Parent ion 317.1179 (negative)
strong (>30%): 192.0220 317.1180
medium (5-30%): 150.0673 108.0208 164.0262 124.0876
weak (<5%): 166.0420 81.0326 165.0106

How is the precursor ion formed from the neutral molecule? [M-H]-. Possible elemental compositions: C16H19ClN4O (+1.4 ppm), C13H20ClFN4O2 (-2.2 ppm), C16H27ClS2 (+2.8 ppm), C9H16ClFN10 (+6.2 ppm), C22H16F2 (+10.0 ppm); 58 CHNOPSFCl formulas within 10 ppm. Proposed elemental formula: C16H19ClN4O. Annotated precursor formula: C16H18ClN4O-. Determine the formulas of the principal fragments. 192.0220 C10H7ClNO-; 150.0673 C7H8N3O-; 108.0208 C4H2N3O-. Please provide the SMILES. CC(C)n1cc(NC(=O)N2CCc3ccc(Cl)cc3C2)cn1. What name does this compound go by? 7-chloro-N-[1-(propan-2-yl)-1H-pyrazol-4-yl]-1,2,3,4-tetrahydroisoquinoline-2-carboxamide. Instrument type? Bruker timsTOF Pro 2. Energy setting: 20 eV. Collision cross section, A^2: 184.9.
